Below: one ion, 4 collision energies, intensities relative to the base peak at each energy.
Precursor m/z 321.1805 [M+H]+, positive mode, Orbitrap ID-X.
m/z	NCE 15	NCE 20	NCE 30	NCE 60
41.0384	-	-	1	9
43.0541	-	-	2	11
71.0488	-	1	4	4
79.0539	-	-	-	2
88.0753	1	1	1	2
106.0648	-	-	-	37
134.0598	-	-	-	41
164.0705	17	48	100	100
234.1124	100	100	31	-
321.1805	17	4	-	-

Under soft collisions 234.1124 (C13H16NO3+) leads; under hard collisions 164.0705 (C9H10NO2+) leads.
Fragments: 234.1124 C13H16NO3+, 164.0705 C9H10NO2+, 134.0598 C8H8NO+, 106.0648 C7H8N+, 43.0541 C3H7+
Formula: C17H24N2O4
Smiles: C1COCCN1C(CNC(=O)C(C)C)c1ccc2c(c1)OCO2
